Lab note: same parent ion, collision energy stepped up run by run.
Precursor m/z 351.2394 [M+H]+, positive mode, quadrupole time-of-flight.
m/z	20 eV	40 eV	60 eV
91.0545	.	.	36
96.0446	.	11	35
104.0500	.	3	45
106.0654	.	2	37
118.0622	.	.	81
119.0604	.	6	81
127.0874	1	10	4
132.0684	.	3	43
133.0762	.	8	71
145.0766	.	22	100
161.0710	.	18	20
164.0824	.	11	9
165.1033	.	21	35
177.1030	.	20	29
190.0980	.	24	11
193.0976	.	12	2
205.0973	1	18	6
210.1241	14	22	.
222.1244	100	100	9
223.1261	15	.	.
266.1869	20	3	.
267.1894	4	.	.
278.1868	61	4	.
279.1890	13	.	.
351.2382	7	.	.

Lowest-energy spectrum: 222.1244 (C11H16N3O2+) on top. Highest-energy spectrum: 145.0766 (C9H9N2+) on top.
FORMULA: C18H30N4O3
NAME: N-{[(2R,3S)-1-tert-butyl-2-[1-(2-methoxyethyl)-1H-pyrazol-4-yl]-5-oxopyrrolidin-3-yl]methyl}propanamide
SMILES: CCC(=O)NCC1CC(=O)N(C(C)(C)C)C1c1cnn(CCOC)c1
